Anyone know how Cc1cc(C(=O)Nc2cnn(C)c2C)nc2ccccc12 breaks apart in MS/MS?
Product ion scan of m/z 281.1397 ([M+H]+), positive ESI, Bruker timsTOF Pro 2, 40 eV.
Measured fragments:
strong (>30%): 142.066 [C10H8N+]
medium (5-30%): 263.129 [C16H15N4+] 144.081 [C10H10N+] 140.050 [C10H6N+] 138.067 [C6H8N3O+] 116.050 115.055
weak (<5%): 248.106 [C15H12N4+] 236.119
Collision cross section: 171.9
